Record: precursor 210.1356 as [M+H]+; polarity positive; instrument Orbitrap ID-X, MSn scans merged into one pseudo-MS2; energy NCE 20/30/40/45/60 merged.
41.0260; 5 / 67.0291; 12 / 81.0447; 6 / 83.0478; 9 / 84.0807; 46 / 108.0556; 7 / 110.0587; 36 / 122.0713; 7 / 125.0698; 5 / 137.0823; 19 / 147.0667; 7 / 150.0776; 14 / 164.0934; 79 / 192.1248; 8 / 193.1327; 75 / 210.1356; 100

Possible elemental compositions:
C6H16FN5O2 (-2.3 ppm), C9H15N5O (+3.2 ppm), C7H20N3O2P (-4.7 ppm)
Neutral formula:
C9H15N5O
Translate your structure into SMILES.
N=c1nc(N2CCCCC2)cc(N)n1O
Identify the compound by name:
minoxidil
